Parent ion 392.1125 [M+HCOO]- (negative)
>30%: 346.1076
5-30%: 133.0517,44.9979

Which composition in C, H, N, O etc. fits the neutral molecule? C16H18ClN5O2
Fragment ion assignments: 346.1076 C16H17ClN5O2-, 133.0517 C6H5N4-
So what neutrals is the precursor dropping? CH2O2 (formic acid from the adduct) to 346.1076
2D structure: CCOc1c(Cl)cc(CNc2ccc3nc(C)nn3n2)cc1OC
Instrument: Orbitrap ID-X
Which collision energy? NCE 20%
